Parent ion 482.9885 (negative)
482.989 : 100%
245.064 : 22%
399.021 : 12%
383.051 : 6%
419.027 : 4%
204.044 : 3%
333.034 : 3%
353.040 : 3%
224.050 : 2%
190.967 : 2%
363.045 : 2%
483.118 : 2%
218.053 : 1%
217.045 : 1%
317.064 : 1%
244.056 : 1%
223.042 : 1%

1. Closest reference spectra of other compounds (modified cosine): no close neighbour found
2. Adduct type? [M-H]-
3. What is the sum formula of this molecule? C19H12Cl2F2N4O3S
4. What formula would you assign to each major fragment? 245.064 C12H7F2N4-
5. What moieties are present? alcohol; aniline nitrogen; sulfonamide; benzene ring; pyrimidine; aryl fluoride; aryl chloride
6. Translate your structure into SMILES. Nc1ncc(C#Cc2c(F)ccc(NS(=O)(=O)c3cc(Cl)cc(CO)c3Cl)c2F)cn1
7. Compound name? GCN2-IN-6
8. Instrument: Orbitrap ID-X
9. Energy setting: NCE 20/45/60 merged
